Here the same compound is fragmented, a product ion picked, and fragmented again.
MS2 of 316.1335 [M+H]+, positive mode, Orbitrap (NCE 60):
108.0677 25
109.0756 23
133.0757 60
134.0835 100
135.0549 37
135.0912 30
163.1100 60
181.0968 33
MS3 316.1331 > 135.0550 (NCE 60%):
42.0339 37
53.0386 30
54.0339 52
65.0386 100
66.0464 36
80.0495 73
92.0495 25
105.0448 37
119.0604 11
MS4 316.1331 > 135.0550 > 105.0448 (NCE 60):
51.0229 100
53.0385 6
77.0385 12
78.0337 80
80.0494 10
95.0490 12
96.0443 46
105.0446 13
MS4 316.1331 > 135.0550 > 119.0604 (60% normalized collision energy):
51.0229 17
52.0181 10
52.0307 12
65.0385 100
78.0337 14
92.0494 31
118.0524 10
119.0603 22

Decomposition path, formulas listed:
C13H22N3O4S+ -(C6H15NO3S)-> C7H7N2O+ -(CH2O)-> C6H5N2+
C13H22N3O4S+ -(C6H15NO3S)-> C7H7N2O+ -(O)-> C7H7N2+
1. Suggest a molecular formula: C13H21N3O4S
2. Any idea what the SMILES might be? CCCS(=O)(=O)N1CCCC(c2nc(C(=O)O)c(C)[nH]2)C1
